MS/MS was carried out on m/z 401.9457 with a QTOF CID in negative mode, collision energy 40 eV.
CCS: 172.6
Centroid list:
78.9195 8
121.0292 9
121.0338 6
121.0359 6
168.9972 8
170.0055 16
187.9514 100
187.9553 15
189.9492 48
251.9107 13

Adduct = [M-H]-
Formula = C14H11BrFNO5S
Smiles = O(C)c1ccc(C(=O)O)cc1S(=O)(=O)Nc1ccc(F)cc1Br
